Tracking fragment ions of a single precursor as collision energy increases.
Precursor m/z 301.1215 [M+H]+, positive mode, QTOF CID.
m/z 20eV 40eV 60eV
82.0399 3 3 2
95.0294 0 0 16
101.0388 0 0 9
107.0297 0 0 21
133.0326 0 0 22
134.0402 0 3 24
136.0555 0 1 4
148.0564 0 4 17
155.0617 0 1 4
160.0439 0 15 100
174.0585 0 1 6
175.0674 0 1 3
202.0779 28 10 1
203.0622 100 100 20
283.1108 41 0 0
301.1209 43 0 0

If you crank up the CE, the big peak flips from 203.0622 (C11H8FN2O+) to 160.0439 (C9H5FN2+).
Q: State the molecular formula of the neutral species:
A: C14H13FN6O
Q: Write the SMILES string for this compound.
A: Cc1cc(C(=O)NCc2nnc[nH]2)nn1-c1cccc(F)c1
